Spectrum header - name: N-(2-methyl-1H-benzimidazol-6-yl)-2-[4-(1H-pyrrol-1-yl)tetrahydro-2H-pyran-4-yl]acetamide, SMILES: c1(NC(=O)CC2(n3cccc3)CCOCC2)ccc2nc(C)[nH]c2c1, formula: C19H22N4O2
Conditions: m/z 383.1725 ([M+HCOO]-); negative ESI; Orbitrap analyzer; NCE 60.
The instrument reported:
# tall, >30%
145.0638, 146.0717, 337.1668
# medium, 5-30%
66.0343, 131.0481, 146.0239, 147.0275, 172.0510, 240.1138, 270.1244
